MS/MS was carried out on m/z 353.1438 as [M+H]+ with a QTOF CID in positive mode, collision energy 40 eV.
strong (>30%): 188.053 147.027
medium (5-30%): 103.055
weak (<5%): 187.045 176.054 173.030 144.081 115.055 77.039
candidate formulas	C19H20N4OS (+2.1 ppm), C21H18F2N2O (-6.2 ppm), C12H21FN4O7 (-8.2 ppm), C8H17F5N8O2 (-8.3 ppm); 77 CHNOPSFCl formulas within 10 ppm
formula	C19H20N4OS
fragments	188.053 C11H10NS+; 176.054 C10H10NS+; 103.055 C8H7+
smiles	C#CCCC1(CCC(=O)NCc2cccc(-c3csc(C)n3)c2)N=N1
name	3-[3-(but-3-yn-1-yl)-3H-diazirin-3-yl]-N-{[3-(2-methyl-1,3-thiazol-4-yl)phenyl]methyl}propanamide
